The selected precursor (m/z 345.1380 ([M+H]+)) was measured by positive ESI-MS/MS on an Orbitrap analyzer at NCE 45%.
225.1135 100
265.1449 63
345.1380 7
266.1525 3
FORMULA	C17H20N4O2S
SMILES	CS(=O)(=O)C1CCN(c2nc(-c3cccnc3)nc3c2CCC3)C1
